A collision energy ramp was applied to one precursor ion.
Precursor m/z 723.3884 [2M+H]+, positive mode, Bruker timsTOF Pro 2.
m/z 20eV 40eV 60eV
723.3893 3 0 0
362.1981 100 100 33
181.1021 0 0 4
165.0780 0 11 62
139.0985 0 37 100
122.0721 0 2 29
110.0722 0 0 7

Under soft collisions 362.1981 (C21H24N5O+) leads; under hard collisions 139.0985 (C6H11N4+) leads.
Q: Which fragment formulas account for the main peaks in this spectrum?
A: 362.1981 C21H24N5O+; 165.0780 C7H9N4O+; 139.0985 C6H11N4+; 122.0721 C6H8N3+
Q: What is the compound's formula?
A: C21H23N5O
Q: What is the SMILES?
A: Cc1cccc(-c2cccc(CNC(=O)NCc3nnc4n3CCC4)c2)c1
